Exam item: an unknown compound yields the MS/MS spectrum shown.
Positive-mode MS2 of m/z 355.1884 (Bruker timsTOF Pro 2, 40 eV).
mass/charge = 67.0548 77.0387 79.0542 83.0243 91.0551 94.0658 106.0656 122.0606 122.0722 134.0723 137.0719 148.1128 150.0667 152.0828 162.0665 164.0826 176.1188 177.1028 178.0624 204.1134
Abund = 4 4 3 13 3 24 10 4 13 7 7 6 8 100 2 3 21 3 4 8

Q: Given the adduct [M+H]+, what is the neutral mass? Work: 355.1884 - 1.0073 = 354.1811 Da.
Taking C18H22N6O2 from the 51 candidates at 10 ppm (+2.0 ppm error, RDBE 11).
Fragment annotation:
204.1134 C11H14N3O+, loss of C7H9N3O
178.0624 C8H8N3O2+, loss of C10H15N3
176.1188 C10H14N3+, loss of C8H9N3O2
152.0828 C7H10N3O+, loss of C11H13N3O
150.0667 C7H8N3O+, loss of C11H15N3O
134.0723 C7H8N3+, loss of C11H15N3O2
122.0722 C6H8N3+, loss of C12H15N3O2
94.0658 C6H8N+, loss of C12H15N5O2
83.0243 C3H3N2O+, loss of C15H20N4O
Putative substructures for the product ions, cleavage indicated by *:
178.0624 *c1nc(-c2coc(CCC)n2)no1
176.1188 *C1CCc2nnn(C3CCC3)c2C1
Confirmed: CCCc1nc(-c2noc(C3CCc4nnn(C5CCC5)c4C3)n2)co1 (C18H22N6O2).
